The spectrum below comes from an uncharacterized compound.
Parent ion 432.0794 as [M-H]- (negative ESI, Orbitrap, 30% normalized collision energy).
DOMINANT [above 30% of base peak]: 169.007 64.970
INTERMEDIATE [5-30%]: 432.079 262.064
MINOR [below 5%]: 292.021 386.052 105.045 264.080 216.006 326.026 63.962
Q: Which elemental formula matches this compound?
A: C18H19N5O4S2
Q: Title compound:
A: 2-METHYL-N-[(PYRIDIN-3-YL)METHYL]-5-[5-(PYRROLIDINE-1-CARBONYL)-1,3,4-OXADIAZOL-2-YL]THIOPHENE-3-SULFONAMIDE
Q: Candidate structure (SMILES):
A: Cc1sc(-c2nnc(C(=O)N3CCCC3)o2)cc1S(=O)(=O)NCc1cccnc1
